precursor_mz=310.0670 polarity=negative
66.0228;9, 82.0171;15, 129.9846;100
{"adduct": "[M-H]-", "neutral_mass": "311.0740", "formula": "C13H14FN3O3S", "fragments": "129.9846 C3H2N2O2S-, 66.0228 C3H2N2-", "rdbe": "8", "smiles": "O=S(=O)(Nc1ccc(F)cc1OCC1CC1)c1cn[nH]c1", "instrument": "Bruker timsTOF Pro 2", "collision_energy": "40 eV", "ccs": "161.2"}
